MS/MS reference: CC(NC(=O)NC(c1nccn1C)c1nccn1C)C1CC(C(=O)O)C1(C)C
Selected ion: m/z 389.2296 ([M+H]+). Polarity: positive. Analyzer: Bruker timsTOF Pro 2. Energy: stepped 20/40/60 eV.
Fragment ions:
* 83.061 -> 0.03 <C4H7N2+>
* 107.061 -> 0.08
* 110.072 -> 0.04 <C5H8N3+>
* 148.088 -> 0.03
* 175.099 -> 1.00 <C9H11N4+>
* 192.125 -> 0.17 <C9H14N5+>
* 218.105 -> 0.29 <C10H12N5O+>
* 389.231 -> 0.34 <C19H29N6O3+>
